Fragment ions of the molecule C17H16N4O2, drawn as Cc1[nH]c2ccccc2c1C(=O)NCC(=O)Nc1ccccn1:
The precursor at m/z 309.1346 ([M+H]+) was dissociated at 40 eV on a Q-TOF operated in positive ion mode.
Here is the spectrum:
95.0605=5% C5H7N2+;130.0655=9% C9H8N+;135.0557=7% C7H7N2O+;158.0607=100% C10H8NO+
